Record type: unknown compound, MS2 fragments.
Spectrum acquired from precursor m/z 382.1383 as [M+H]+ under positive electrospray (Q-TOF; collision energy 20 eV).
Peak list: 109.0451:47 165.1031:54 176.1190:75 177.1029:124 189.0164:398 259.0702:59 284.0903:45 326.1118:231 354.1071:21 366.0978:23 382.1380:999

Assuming [M+H]+, subtracting the adduct gives 382.1383 - 1.0073 = 381.1310 Da for the neutral.
Of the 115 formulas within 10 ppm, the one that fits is C18H18F3N3O3 (+2.6 ppm, RDBE 10).
Which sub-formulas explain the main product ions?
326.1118 C15H15F3N3O2+, loss of C3H4O
284.0903 C14H13F3NO2+, loss of C4H6N2O
189.0164 C8H4F3O2+, loss of C10H15N3O
109.0451 C7H6F+, loss of C11H13F2N3O3; fluorobenzyl
Best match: CCc1nnc(C23CCC2CCN3C(=O)c2ccc(OC(F)F)cc2F)o1 [C18H18F3N3O3]
